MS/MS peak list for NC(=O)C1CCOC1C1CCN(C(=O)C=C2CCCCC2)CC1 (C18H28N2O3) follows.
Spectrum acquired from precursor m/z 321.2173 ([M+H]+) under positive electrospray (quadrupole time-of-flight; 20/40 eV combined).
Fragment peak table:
Ion m/z	Relative intensity	Annotation
95.0860	10	C7H11+
123.0808	52	C8H11O+
182.1177	15	C10H16NO2+
199.1443	100	C10H19N2O2+
321.2172	50	C18H29N2O3+
Collision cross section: 181.2
